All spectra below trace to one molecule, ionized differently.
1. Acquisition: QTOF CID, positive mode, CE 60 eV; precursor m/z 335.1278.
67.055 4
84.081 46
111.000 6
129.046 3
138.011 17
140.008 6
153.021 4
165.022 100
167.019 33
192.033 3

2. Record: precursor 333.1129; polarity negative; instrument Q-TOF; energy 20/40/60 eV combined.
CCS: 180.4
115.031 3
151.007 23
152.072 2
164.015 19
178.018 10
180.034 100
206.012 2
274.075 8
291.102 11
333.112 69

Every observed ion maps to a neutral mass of 334.1205 from 335.1278 as [M+H]+, 334.1202 from 333.1129 as [M-H]-.
- Empirical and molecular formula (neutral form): C16H19ClN4O2
- Determine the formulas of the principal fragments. from the [M-H]- precursor, 291.102 C14H16ClN4O-; 274.075 C14H13ClN3O-; 180.034 C8H7ClN3-; 178.018 C8H5ClN3-; 151.007 C7H4ClN2-
- Structural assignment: C=C(C)CC(NC(C)=O)C(=O)NCc1nc2cc(Cl)ccc2[nH]1
